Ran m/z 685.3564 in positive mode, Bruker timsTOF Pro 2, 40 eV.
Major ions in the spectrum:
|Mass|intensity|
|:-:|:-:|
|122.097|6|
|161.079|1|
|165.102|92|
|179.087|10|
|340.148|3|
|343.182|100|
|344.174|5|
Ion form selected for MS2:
[2M+H]+
Formula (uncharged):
C20H23FN2O2
Count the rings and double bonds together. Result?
10
Structure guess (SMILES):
O=C(NC1(c2cccc(F)c2)CCOCC1)c1cccc(N(C)C)c1
